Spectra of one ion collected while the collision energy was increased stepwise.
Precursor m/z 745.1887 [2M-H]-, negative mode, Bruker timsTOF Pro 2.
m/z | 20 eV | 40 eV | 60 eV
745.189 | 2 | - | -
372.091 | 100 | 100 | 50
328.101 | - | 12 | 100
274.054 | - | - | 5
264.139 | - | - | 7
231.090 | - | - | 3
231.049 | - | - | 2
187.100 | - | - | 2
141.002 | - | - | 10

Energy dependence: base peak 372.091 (C19H18NO5S-) at low CE -> 328.101 (C18H18NO3S-) at high CE.
Question: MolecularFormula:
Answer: C19H19NO5S
Question: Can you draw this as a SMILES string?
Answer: O=C(O)C1CCN(C(=O)c2cccc(CS(=O)(=O)c3ccccc3)c2)C1
